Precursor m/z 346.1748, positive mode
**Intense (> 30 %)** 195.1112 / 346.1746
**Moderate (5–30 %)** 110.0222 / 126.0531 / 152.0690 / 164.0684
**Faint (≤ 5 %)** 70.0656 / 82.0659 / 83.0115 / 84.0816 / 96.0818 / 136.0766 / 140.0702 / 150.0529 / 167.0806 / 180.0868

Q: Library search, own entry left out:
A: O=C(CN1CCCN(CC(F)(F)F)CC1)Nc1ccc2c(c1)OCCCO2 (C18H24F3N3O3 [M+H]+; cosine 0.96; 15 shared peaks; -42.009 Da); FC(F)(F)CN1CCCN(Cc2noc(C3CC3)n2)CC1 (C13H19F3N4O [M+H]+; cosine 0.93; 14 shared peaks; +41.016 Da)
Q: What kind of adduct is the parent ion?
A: [M+H]+
Q: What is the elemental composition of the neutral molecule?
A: C16H22F3N3O2
Q: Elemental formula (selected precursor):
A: C16H23F3N3O2+
Q: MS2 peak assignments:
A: 195.1112 C8H14F3N2+, 152.0690 C6H9F3N+, 110.0222 C3H3F3N+
Q: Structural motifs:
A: amide; methoxy; tertiary amine; benzene ring; trifluoromethyl
Q: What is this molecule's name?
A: N-(3-methoxyphenyl)-2-[4-(2,2,2-trifluoroethyl)-1,4-diazepan-1-yl]acetamide
Q: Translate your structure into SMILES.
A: COc1cccc(NC(=O)CN2CCCN(CC(F)(F)F)CC2)c1
Q: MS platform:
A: Bruker timsTOF Pro 2
Q: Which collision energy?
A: 20/40/60 eV combined
Q: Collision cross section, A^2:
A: 179.3
